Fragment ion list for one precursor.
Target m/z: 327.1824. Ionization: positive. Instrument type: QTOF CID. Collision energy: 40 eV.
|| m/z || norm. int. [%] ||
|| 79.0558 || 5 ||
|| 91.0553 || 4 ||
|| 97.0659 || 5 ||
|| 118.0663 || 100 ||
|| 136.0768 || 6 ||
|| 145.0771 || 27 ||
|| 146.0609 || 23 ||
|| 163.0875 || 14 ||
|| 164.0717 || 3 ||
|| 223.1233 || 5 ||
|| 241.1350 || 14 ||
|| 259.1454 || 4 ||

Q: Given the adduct [M+H]+, what is the neutral mass? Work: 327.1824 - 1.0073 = 326.1751 Da.
Within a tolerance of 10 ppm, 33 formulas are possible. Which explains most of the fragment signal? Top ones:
C15H23FN4O3 -0.9 ppm, 89%
C18H22N4O2 +2.6 ppm, 98%
C13H23ClN8 +5.2 ppm, 91%
C11H19FN10O +7.3 ppm, 98%
C15H26N4O2S -7.7 ppm, 89%
Equal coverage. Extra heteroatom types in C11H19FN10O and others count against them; C18H22N4O2 stands (+2.6 ppm, RDBE 10).
Product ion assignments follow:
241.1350 C15H17N2O+, loss of C3H6N2O
223.1233 C15H15N2+, loss of C3H8N2O2
163.0875 C9H11N2O+, loss of C9H12N2O
146.0609 C9H8NO+, loss of C9H15N3O
145.0771 C9H9N2+, loss of C9H14N2O2
136.0768 C8H10NO+, loss of C10H13N3O
118.0663 C8H8N+, loss of C10H15N3O2
Fragment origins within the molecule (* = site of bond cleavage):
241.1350 *CC1CC(*)C(NC(=O)c2cc(C3CC3)ccn2)C1
146.0609 *C(=O)c1cc(C2CC2)ccn1
145.0771 *C1CC(Cn2ccnc2)CC1*
118.0663 *c1cc(C2CC2)ccn1
The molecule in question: rac-4-cyclopropyl-N-[(1R,2R)-2-hydroxy-4-[(1H-imidazol-1-yl)methyl]cyclopentyl]pyridine-2-carboxamide (C18H22N4O2), SMILES O=C(NC1CC(Cn2ccnc2)CC1O)c1cc(C2CC2)ccn1.
